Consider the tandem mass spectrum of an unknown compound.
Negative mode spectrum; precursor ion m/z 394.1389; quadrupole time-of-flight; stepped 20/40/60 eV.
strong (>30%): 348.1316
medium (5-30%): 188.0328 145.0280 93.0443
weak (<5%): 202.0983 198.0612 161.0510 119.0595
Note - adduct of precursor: [M+HCOO]-. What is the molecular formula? C18H18F3N3O. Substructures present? amide, aniline nitrogen, benzene ring, pyridine, piperidine, trifluoromethyl. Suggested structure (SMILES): O=C(c1ccc(C(F)(F)F)cc1)N1CCC(Nc2cccnc2)CC1.
